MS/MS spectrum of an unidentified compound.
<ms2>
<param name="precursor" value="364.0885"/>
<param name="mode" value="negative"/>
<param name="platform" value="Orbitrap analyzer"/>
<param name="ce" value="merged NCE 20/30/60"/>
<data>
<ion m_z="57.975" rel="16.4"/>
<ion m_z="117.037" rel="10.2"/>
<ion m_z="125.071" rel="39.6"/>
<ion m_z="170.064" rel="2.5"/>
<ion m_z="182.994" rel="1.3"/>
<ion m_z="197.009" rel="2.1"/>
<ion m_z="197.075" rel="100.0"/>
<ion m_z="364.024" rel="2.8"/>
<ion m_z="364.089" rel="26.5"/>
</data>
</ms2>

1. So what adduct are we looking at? [M-H]-
2. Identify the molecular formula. C17H20ClN3O2S
3. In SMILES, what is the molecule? Cc1ccc(NC(=O)Cc2csc(NC(=O)C(C)(C)C)n2)cc1Cl
